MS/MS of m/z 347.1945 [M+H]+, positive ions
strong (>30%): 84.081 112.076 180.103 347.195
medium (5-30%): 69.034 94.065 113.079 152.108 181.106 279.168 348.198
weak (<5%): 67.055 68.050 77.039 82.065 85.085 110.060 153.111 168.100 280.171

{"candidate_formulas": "C17H25F3N2O2 (+1.2 ppm), C12H23FN8O3 (-1.4 ppm), C13H27N6O3P (-2.9 ppm), C9H24F2N8O4 (-4.7 ppm), C10H28FN6O4P (-6.2 ppm); 39 CHNOPSFCl formulas within 10 ppm", "formula": "C17H25F3N2O2", "diagnostic_ions": "84.081 = tetrahydropyridinium (piperidine type)", "smiles": "O=C(C1CC1)N1CCC(C(=O)N(CC2CCC2)CC(F)(F)F)CC1", "instrument": "Bruker timsTOF Pro 2", "collision_energy": "stepped 20/40/60 eV", "ccs": "177.1"}
